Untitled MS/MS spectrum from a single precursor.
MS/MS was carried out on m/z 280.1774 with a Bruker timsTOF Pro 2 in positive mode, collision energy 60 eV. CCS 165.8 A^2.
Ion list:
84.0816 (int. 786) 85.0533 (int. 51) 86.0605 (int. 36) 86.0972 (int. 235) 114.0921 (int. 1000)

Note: [M+H]+ assumed; M = 280.1774 - 1.0073 = 279.1701 Da.
8 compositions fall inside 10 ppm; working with C13H21N5O2 (+2.1 ppm; RDBE 6).
Fragment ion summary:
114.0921 C6H12NO+, loss of C7H10N4O
86.0972 C5H12N+, loss of C8H10N4O2
86.0605 C4H8NO+, loss of C9H14N4O
84.0816 C5H10N+, loss of C8H12N4O2
Explained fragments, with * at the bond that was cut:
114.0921 *C1COCCN1CC
Candidate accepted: CCN1CCOCC1C(=O)NCCNc1cnccn1, C13H21N5O2.
